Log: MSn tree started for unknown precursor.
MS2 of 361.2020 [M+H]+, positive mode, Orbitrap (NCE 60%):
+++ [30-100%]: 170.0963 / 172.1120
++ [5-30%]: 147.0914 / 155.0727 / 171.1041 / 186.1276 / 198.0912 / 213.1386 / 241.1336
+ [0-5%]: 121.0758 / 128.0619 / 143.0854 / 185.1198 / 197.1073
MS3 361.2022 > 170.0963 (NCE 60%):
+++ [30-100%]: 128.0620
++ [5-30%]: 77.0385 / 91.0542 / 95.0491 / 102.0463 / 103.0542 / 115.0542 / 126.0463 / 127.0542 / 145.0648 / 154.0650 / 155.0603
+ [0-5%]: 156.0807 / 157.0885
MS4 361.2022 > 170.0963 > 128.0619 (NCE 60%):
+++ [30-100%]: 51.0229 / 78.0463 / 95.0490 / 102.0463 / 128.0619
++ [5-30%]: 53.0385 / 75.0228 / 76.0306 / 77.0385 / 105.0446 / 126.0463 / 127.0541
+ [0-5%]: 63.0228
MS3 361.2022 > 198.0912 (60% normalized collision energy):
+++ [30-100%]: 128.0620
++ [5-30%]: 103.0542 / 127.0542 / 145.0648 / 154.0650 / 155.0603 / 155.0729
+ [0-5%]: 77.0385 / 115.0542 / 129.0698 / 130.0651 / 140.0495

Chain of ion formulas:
C22H25N4O+ -(C10H13N3O)-> C12H12N+ -(C2H4N)-> C10H8+
C22H25N4O+ -(C9H13N3)-> C13H12NO+
formula	C22H24N4O
smiles	Cc1cc(C)c2nc(C)cc(C(=O)N3CCN(c4ccccn4)CC3)c2c1
name	2,6,8-TRIMETHYL-4-[4-(PYRIDIN-2-YL)PIPERAZINE-1-CARBONYL]QUINOLINE
